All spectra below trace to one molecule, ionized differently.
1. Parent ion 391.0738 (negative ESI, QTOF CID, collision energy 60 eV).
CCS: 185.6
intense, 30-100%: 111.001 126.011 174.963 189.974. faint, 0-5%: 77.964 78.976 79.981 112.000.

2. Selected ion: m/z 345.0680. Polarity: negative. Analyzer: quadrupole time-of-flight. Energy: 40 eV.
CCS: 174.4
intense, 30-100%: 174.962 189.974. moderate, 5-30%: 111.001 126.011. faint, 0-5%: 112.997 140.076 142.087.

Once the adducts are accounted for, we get 346.0756 from 391.0738 as [M+HCOO]-, 346.0753 from 345.0680 as [M-H]-.
Formula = C14H19ClN2O4S
Fragments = from the [M-H]- precursor, 189.974 C6H5ClNO2S-, 174.962 C6H4ClO2S-, 111.001 C6H4Cl-
Smiles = O=C(NCCO)C1CCN(S(=O)(=O)c2ccc(Cl)cc2)CC1
